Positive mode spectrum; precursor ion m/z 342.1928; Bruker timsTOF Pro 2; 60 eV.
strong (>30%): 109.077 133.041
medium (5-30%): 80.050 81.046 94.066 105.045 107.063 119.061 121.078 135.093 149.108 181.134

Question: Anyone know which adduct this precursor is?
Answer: [M+H]+
Question: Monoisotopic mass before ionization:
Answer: 341.1852
Question: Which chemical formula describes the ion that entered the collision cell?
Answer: C18H24N5O2+
Question: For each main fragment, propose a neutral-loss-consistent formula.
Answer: 149.108 C9H13N2+, 135.093 C8H11N2+, 133.041 C7H5N2O+, 121.078 C7H9N2+, 109.077 C6H9N2+, 105.045 C6H5N2+, 94.066 C6H8N+, 81.046 C4H5N2+
Question: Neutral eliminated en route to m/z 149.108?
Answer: C9H11N3O2
Question: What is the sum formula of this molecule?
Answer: C18H23N5O2
Question: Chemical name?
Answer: 5-cyano-N-{[(2R,3S)-2-(1-ethyl-1H-pyrazol-4-yl)oxan-3-yl]methyl}-2-methyl-1H-pyrrole-3-carboxamide
Question: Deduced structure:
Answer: CCn1cc(C2OCCCC2CNC(=O)c2cc(C#N)[nH]c2C)cn1
